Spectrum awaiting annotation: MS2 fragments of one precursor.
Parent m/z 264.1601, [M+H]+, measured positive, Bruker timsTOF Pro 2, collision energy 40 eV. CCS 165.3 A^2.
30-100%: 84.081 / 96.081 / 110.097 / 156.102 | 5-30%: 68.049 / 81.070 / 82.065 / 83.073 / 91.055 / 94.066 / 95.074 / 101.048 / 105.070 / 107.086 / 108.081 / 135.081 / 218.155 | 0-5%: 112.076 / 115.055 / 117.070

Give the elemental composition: C15H21NO3. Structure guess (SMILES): Cc1cccc(OCCN2CCC(C)(C(=O)O)C2)c1.
